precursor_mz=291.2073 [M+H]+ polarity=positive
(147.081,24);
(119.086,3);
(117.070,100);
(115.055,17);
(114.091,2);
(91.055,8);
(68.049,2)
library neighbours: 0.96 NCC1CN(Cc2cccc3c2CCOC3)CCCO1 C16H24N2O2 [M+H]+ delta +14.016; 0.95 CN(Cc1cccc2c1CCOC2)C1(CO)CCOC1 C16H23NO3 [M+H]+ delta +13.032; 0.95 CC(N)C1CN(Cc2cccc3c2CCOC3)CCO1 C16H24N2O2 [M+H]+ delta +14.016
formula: C17H26N2O2
fragments: 147.081 C10H11O+, 117.070 C9H9+, 115.055 C9H7+, 91.055 C7H7+
smiles: CCOC1CN(Cc2cccc3c2CCOC3)CC1CN
instrument: Bruker timsTOF Pro 2
collision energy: 40 eV
ccs: 171.2
